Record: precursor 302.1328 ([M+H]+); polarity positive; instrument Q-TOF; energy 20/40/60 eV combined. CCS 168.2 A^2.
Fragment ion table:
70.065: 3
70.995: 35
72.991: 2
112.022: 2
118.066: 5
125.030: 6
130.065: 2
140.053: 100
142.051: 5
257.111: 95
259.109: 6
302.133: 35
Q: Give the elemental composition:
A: C16H19N3OS
Q: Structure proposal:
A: CCCc1nc(CN2c3ccccc3CC2C(N)=O)cs1
